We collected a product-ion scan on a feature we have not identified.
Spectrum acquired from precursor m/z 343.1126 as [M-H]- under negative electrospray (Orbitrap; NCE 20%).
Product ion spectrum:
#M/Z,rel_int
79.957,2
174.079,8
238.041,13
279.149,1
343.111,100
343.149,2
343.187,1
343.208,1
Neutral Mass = 344.1195
Precursor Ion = C18H19N2O3S-
Fragments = 238.041 C10H10N2O3S-; 174.079 C10H10N2O-
Formula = C18H20N2O3S
Groups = lactam, aniline nitrogen, sulfonamide, benzene ring
Smiles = S(=O)(=O)(Cc1cccc(C)c1)Nc1ccc2c(c1)CCC(=O)N2C
